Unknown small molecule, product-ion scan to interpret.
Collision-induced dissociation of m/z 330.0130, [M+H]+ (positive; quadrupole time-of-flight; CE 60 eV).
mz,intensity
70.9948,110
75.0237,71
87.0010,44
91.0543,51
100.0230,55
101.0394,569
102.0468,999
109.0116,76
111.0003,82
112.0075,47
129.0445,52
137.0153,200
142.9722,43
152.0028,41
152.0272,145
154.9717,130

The [M+H]+ assignment implies a neutral mass of 330.0130 - 1.0073 = 329.0057 Da.
Mass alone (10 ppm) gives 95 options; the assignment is C12H12ClN3O2S2, error -0.7 ppm, RDBE 8.
Major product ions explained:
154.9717 C7H4ClS+, loss of C5H9N3O2S
152.0272 C6H6N3S+, loss of C6H7ClO2S
137.0153 C8H6Cl+, loss of C4H7N3O2S2
111.0003 C6H4Cl+, loss of C6H9N3O2S2
109.0116 C6H5S+, loss of C6H8ClN3O2S
102.0468 C8H6+, loss of C4H7ClN3O2S2
101.0394 C8H5+, loss of C4H8ClN3O2S2
Portions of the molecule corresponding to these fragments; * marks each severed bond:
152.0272 *CC(*)N(C)Cc1csnn1
111.0003 *c1ccc(Cl)cc1*
The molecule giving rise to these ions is CN(Cc1csnn1)C1CS(=O)(=O)c2ccc(Cl)cc21 (C12H12ClN3O2S2).
